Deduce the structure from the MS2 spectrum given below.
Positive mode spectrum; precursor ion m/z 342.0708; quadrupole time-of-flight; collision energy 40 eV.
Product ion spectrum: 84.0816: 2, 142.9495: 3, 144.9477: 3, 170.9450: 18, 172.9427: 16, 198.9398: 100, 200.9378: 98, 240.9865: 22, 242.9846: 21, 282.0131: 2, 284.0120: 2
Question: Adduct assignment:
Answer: [M+H]+
Question: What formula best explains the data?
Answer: C15H20BrNO3
Question: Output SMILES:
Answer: CC(C)Oc1cc(Br)cc(C(=O)N2CCC(O)CC2)c1
